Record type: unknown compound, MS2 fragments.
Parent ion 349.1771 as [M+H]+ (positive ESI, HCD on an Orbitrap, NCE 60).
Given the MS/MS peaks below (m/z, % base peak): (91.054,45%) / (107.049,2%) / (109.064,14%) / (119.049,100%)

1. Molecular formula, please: C19H20N6O
2. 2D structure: n1cnc(-n2cccn2)cc1N1CCN(C(=O)c2ccccc2C)CC1
